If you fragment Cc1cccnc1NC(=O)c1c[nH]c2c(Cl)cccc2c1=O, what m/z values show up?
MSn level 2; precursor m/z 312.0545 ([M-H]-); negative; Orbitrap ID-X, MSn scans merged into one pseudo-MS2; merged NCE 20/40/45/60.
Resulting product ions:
mz = [178.0062, 142.0298, 312.0538, 114.0349, 107.0612]
int = [100, 35, 16, 7, 5]
assignment = ["C9H5ClNO-", "C9H4NO-", "C16H11ClN3O2-", "C8H4N-", "C6H7N2-"]
